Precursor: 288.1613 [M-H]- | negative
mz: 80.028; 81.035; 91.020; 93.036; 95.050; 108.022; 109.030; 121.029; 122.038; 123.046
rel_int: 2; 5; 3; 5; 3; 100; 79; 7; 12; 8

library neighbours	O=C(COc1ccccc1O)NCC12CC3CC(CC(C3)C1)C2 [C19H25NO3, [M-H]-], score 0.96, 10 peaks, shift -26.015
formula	C17H23NO3
groups	amide; phenol; benzene ring
smiles	CC(NC(=O)COc1ccccc1O)C1CC2CCC1C2
instrument	Bruker timsTOF Pro 2
collision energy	60 eV
ccs	170.3
